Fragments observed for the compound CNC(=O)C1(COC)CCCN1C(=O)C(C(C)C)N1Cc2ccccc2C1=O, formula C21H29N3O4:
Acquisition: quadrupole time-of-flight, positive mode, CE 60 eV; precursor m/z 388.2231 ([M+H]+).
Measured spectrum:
tall, > 30 % at m/z 134.061 146.061 188.108.
medium, 5–30 % at m/z 116.050.
short, ≤ 5 % at m/z 91.055 119.050 132.045 160.076.
Ion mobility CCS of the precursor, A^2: 189.6
